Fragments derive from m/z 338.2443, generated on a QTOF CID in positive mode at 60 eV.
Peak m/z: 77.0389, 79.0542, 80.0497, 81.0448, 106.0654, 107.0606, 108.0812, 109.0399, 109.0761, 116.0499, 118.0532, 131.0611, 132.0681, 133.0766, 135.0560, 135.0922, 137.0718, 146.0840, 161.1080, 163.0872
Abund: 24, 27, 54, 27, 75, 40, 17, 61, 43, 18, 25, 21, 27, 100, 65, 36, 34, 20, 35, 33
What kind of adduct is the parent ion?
[M+H]+
Composition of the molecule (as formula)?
C18H31N3O3
Formula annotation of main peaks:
161.1080 C10H13N2+; 135.0922 C8H11N2+; 135.0560 C7H7N2O+; 133.0766 C8H9N2+; 109.0761 C6H9N2+; 107.0606 C6H7N2+; 106.0654 C7H8N+; 80.0497 C5H6N+
Notes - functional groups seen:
amide; alcohol; pyrazole
SMILES:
CCC(NC(=O)c1cn(CC)nc1C1CCOCC1)C(O)C(C)C
Putative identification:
1-ethyl-N-(4-hydroxy-5-methylhexan-3-yl)-3-(oxan-4-yl)-1H-pyrazole-4-carboxamide
